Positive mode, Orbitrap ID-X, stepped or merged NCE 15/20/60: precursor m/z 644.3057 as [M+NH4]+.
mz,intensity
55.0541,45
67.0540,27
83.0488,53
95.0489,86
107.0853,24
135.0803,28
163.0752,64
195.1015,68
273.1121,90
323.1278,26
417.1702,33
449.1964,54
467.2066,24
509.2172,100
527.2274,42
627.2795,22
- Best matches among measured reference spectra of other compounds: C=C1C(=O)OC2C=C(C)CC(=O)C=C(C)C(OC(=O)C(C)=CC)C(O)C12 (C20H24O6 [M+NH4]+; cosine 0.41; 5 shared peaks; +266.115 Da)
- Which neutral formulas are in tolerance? C32H48Cl2N2O4S (+1.1 ppm), C34H42O11 (-1.3 ppm), C37H43N2O3PS (-2.1 ppm), C23H49F2N4O7PS2 (-4.7 ppm), C28H44ClN6O6P (-4.7 ppm); 333 CHNOPSFCl formulas within 5 ppm
- Composition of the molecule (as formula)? C34H42O11
- Proposed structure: CC=C(C)C(=O)OC1C2(O)CC3=C4CC(=O)OC(c5ccoc5)C4(C)CCC3C(C)(C2=O)C(C(OC(C)=O)C(=O)OC)C1(C)C
